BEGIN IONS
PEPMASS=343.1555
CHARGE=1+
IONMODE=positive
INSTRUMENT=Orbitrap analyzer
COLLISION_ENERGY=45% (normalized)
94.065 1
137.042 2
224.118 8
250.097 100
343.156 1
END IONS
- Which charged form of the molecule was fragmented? [M+H]+
- Based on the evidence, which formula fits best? C21H18N4O
- Can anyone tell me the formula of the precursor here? C21H19N4O+
- Formula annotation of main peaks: 250.097 C15H12N3O+, 224.118 C14H14N3+
- Name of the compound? N-[3-(7-methylimidazo[1,2-a]pyridin-2-yl)phenyl]-N'-phenylurea
- Structure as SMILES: Cc1ccn2cc(-c3cccc(NC(=O)Nc4ccccc4)c3)nc2c1
